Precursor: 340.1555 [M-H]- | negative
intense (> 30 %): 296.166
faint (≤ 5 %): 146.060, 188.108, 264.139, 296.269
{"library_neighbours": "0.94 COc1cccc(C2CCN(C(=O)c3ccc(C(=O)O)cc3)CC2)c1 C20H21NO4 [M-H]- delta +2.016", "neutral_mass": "341.1627", "formula": "C20H23NO4", "fragments": "296.166 C19H22NO2-; 188.108 C12H14NO-", "smiles": "COc1ccccc1C(C)NC(=O)CC(C)(C(=O)O)c1ccccc1", "name": "3-{[1-(2-methoxyphenyl)ethyl]carbamoyl}-2-methyl-2-phenylpropanoic acid", "instrument": "Bruker timsTOF Pro 2", "collision_energy": "20 eV", "ccs": "182.6"}
